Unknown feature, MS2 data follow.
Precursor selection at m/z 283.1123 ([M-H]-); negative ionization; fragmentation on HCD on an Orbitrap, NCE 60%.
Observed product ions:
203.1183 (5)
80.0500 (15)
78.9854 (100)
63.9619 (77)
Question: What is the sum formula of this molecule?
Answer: C13H20N2O3S
Question: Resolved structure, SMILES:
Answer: Cc1[nH]ccc1C(=O)N1CCCC(S(C)(=O)=O)CC1
